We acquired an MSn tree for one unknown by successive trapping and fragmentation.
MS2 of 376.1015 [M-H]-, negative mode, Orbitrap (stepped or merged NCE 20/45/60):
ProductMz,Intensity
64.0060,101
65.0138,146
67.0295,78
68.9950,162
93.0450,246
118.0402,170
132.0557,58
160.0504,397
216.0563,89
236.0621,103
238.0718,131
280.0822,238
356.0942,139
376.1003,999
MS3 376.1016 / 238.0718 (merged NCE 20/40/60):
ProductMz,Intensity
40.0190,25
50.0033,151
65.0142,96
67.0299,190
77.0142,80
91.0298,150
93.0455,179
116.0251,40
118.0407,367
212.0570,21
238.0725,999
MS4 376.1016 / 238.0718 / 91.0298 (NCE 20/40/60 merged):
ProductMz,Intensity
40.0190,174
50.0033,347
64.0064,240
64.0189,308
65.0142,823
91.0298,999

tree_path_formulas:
C17H13F3N5O2-, minus C5H5F3O gives C12H8N5O-, minus C7H5N3O gives C5H3N2-
FORMULA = C17H14F3N5O2
SMILES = O=C(Nc1cccnc1)c1cnn2c1NC(c1ccco1)CC2C(F)(F)F
